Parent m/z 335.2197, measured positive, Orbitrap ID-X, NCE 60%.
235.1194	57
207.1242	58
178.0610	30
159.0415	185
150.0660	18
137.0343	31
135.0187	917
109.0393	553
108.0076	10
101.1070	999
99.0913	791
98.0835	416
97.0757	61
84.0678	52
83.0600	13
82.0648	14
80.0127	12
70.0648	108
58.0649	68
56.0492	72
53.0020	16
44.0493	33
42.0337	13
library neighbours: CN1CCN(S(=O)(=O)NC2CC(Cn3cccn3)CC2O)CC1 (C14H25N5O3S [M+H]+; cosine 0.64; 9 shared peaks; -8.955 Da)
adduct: [M+H]+
neutral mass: 334.2117
formula: C16H26N6O2
groups: amide, tertiary amine, piperazine, pyrazole
name: 1-(4-methylpiperazin-1-yl)-2-[4-(4-methylpiperazine-1-carbonyl)-1H-pyrazol-5-yl]ethan-1-one
smiles: CN1CCN(C(=O)Cc2[nH]ncc2C(=O)N2CCN(C)CC2)CC1
